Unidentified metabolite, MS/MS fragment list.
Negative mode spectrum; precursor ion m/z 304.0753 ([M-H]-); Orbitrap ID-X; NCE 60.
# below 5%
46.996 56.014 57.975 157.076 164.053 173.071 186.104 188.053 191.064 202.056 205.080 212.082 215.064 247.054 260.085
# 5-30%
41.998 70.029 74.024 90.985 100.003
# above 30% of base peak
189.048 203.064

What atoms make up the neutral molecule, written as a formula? C14H15N3O3S. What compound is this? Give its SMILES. Nc1c(C(=O)NCC(=O)O)sc2nc3c(cc12)CCCC3.
